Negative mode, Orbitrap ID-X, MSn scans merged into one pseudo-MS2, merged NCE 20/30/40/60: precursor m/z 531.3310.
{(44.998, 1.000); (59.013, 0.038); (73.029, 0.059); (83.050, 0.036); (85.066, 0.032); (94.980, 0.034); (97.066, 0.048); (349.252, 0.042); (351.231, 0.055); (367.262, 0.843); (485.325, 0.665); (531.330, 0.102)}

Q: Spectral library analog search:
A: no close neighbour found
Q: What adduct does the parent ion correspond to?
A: [M+HCOO]-
Q: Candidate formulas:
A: C25H46F4O4 (-0.9 ppm), C18H44ClFN10O2 (+1.4 ppm), C26H50N2O2S2 (+2.9 ppm), C30H46O5 (-3.6 ppm); 38 CHNOPSFCl formulas within 5 ppm
Q: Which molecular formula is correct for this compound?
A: C30H46O5
Q: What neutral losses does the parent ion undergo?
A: CH2O2 (formic acid from the adduct) to 485.325
Q: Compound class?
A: Lipids and lipid-like molecules > Prenol lipids > Triterpenoids
Q: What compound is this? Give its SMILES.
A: CC(CC(O)C(O)C(C)(C)O)C1=C2C=CC3C4(C)CCC(=O)C(C)(C)C4CCC3(C)C2(C)CC1=O
Q: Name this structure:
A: 11-Anhydro-16-oxoalisol A
